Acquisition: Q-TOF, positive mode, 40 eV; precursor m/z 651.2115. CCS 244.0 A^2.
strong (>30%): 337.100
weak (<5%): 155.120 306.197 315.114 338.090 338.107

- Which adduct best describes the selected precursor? [2M+Na]+
- Candidate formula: C14H19FN2O3S
- Give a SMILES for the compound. O=S(=O)(c1ccc(F)cc1)C(C)CC(=O)N1CCC(N)C1
- Any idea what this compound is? 1-(3-aminopyrrolidin-1-yl)-3-(4-fluorobenzenesulfonyl)butan-1-one
